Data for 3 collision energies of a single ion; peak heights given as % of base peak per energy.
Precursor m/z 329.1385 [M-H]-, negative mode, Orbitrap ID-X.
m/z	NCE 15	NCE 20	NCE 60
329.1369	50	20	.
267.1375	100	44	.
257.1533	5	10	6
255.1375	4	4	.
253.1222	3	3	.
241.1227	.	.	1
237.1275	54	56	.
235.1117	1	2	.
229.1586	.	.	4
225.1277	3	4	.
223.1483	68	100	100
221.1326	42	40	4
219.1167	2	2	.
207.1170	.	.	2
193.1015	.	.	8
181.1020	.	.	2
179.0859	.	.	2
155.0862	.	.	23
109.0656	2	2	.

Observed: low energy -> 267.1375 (C18H19O2-) base peak; high energy -> 223.1483 (C17H19-) base peak.
Question: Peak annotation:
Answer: 267.1375 C18H19O2-; 257.1533 C17H21O2-; 237.1275 C17H17O-; 223.1483 C17H19-; 221.1326 C17H17-; 155.0862 C12H11-
Question: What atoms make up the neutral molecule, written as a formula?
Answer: C19H22O5
Question: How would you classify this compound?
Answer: Terpene lactones
Question: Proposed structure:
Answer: C1C2CCC3C4=CC5OC(=O)C(C)(C5O)C4C(C(=O)O)C13CC2=C
Question: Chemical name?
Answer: 13-Deoxy-Isogibberellic acid
